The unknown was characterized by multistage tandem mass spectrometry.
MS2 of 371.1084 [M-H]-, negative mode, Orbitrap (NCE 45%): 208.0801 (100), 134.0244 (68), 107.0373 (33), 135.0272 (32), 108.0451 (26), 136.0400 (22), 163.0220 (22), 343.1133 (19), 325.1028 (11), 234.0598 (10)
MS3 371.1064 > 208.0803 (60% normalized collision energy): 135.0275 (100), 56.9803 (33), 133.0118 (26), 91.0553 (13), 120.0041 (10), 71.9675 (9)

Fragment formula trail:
C19H19N2O4S- -(C8H5NO3)-> C11H14NOS-
Best-fit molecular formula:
C19H20N2O4S
What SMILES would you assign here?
CN(C)C(=O)c1cc2c(s1)CCC(C(=O)Nc1ccc3c(c1)OCO3)C2
What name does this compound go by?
N5-(2H-1,3-BENZODIOXOL-5-YL)-N2,N2-DIMETHYL-4,5,6,7-TETRAHYDRO-1-BENZOTHIOPHENE-2,5-DICARBOXAMIDE
